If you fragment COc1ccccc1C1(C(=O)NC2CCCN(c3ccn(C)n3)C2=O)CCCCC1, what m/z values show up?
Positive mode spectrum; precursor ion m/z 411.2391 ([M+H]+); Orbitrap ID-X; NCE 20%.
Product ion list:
189.127 100
121.065 29
195.124 8
411.239 7
